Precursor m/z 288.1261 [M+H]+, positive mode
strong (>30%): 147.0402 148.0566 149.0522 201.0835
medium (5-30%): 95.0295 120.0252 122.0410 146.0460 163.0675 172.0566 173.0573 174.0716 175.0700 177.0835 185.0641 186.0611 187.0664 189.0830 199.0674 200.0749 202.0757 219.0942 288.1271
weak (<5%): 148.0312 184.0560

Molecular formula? C14H14FN5O. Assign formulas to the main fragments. 201.0835 C12H10FN2+, 174.0716 C11H9FN+, 172.0566 C11H7FN+, 149.0522 C8H6FN2+, 148.0566 C9H7FN+. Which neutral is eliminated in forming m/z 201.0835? C2H5N3O. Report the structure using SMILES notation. c1(C#N)cc(F)ccc1N1CCC(O)(Cn2ccnn2)C1. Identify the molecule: 5-fluoro-2-{3-hydroxy-3-[(1H-1,2,3-triazol-1-yl)methyl]pyrrolidin-1-yl}benzonitrile. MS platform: Bruker timsTOF Pro 2. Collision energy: stepped 20/40/60 eV. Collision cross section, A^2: 162.3.
